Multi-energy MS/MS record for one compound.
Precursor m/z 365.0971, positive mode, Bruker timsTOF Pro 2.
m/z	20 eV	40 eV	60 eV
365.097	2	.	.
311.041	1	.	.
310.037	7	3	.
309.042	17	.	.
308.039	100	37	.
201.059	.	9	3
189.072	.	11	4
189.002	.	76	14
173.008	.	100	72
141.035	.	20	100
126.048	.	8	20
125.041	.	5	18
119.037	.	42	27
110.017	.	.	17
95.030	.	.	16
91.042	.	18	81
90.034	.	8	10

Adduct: [M+H]+
Fragments: 308.039 C14H11FNO4S+, 189.002 C7H6FO3S+, 173.008 C7H6FO2S+, 126.048 C7H7FO+, 125.041 C7H6FO+, 110.017 C6H3FO+, 95.030 C6H4F+
Formula: C17H17FN2O4S
Smiles: COc1ccc(S(=O)(=O)Nc2cccc(C(=O)NC3CC3)c2)c(F)c1
Name: N-cyclopropyl-3-(2-fluoro-4-methoxybenzenesulfonamido)benzamide
